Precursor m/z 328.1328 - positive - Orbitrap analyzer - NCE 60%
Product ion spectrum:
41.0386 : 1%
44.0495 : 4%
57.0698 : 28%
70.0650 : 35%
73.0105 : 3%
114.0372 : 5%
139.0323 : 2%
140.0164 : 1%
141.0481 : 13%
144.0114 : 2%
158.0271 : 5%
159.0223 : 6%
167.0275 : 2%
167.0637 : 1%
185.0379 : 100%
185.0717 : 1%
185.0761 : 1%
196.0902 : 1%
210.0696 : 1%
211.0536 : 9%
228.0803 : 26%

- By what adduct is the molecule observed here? [M+H]+
- The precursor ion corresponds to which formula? C14H22N3O4S+
- Elemental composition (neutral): C14H21N3O4S
- Which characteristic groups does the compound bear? carboxylic acid; aniline nitrogen; carbamate; piperazine; thiazole
- SMILES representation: Cc1nc(N2CCN(C(=O)OC(C)(C)C)CC2)sc1C(=O)O
